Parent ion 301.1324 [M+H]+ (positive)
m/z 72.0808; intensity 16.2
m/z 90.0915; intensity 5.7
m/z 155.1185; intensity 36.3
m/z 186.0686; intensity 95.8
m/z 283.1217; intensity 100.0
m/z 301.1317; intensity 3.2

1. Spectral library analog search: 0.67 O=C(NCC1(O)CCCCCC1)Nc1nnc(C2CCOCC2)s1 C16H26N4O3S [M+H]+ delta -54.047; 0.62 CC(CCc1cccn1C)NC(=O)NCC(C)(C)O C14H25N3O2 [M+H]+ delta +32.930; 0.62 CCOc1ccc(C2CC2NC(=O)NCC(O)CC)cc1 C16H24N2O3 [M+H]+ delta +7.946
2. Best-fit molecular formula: C14H21ClN2O3
3. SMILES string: CC(CNC(=O)NCC(C)(C)O)Oc1cccc(Cl)c1
4. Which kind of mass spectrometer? Bruker timsTOF Pro 2
5. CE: stepped 20/40/60 eV
